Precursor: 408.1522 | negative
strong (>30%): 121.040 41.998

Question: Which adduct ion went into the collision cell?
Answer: [M-H]-
Question: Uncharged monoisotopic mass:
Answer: 409.1602
Question: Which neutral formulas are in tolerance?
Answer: C13H27F4N5OS2 (+0.4 ppm), C23H21F2N3O2 (-1.7 ppm), C16H26F3N5S2 (+3.2 ppm); 73 CHNOPSFCl formulas within 5 ppm
Question: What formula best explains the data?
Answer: C23H21F2N3O2
Question: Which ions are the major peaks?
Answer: 121.040 C6H5N2O-; 41.998 CNO-
Question: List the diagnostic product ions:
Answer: 41.998 = cyanate
Question: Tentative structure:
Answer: Cc1cc(CNC(=O)c2cncc(C(=O)NCc3ccc(F)c(C)c3)c2)ccc1F
Question: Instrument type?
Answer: Orbitrap ID-X
Question: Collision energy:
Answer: 60% (normalized)
